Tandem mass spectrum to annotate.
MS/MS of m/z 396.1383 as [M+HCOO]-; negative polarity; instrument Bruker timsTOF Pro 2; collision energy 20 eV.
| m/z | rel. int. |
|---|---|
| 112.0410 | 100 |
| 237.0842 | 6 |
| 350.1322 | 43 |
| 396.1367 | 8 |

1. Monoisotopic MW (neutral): 351.1394
2. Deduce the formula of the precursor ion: C18H20F2N3O5-
3. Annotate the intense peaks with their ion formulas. 350.1322 C17H18F2N3O3-; 237.0842 C12H11F2N2O-; 112.0410 C5H6NO2-
4. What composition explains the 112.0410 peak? C5H6NO2-
5. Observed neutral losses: CH2O2 (formic acid from the adduct) to 350.1322
6. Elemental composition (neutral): C17H19F2N3O3
7. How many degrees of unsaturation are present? 9
8. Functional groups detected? amide; lactam; benzene ring; aryl fluoride
9. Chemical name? 1-{1-[2-(2,5-difluorophenyl)acetyl]azetidin-3-yl}-N-methyl-5-oxopyrrolidine-3-carboxamide
10. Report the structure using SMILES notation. CNC(=O)C1CC(=O)N(C2CN(C(=O)Cc3cc(F)ccc3F)C2)C1
